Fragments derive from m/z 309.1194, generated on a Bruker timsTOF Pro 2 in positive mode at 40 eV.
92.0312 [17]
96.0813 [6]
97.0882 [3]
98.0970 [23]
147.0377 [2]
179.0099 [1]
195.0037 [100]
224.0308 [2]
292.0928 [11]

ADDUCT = [M+H]+
FORMULA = C11H18F2N4O2S
PRECURSOR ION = C11H19F2N4O2S+
FRAGMENTS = 292.0928 C11H16F2N3O2S+; 195.0037 C5H5F2N2O2S+; 98.0970 C6H12N+; 97.0882 C6H11N+; 96.0813 C6H10N+
NAME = 1-(2,2-difluoroethyl)-N-[2-(pyrrolidin-3-yl)ethyl]-1H-pyrazole-4-sulfonamide
SMILES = C1NCCC1CCNS(=O)(=O)c1cnn(CC(F)F)c1
